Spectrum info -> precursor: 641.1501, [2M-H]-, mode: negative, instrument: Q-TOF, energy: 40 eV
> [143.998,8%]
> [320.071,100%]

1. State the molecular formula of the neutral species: C14H15N3O4S
2. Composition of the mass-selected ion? C28H29N6O8S2-
3. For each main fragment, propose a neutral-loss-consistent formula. 320.071 C14H14N3O4S-
4. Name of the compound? 2-{1-[(2-methyl-1H-imidazol-5-yl)sulfonyl]-2,3-dihydro-1H-indol-3-yl}acetic acid
5. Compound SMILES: Cc1ncc(S(=O)(=O)N2CC(CC(=O)O)c3ccccc32)[nH]1
